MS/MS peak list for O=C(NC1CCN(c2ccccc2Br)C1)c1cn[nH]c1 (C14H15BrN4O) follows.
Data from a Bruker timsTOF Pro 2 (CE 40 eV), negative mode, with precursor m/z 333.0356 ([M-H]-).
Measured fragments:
strong (>30%): 67.0314 [C3H3N2-] 92.0255 [C4H2N3-] 333.0372 [C14H14BrN4O-]
medium (5-30%): 65.0148 [C3HN2-] 78.9203 [Br-] 120.0561 [C6H6N3-] 169.9624
weak (<5%): 93.0474 [C5H5N2-] 110.0350 [C4H4N3O-] 136.0500 [C6H6N3O-] 195.9759 [C8H7BrN-]
